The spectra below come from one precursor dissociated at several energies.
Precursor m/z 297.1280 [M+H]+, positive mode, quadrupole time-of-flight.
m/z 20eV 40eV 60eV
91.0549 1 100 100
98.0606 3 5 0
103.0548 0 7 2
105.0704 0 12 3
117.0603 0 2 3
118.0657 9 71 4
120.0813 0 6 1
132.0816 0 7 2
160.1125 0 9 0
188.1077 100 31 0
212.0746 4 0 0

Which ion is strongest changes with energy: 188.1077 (C12H14NO+) at the low end, 91.0549 (C7H7+) at the high end.
Q: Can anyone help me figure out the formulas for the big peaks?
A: 188.1077 C12H14NO+, 118.0657 C8H8N+, 105.0704 C8H9+, 91.0549 C7H7+
Q: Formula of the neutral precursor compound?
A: C14H20N2O3S
Q: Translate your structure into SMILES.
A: CCS(=O)(=O)NCc1ccc(CN2CCCC2=O)cc1
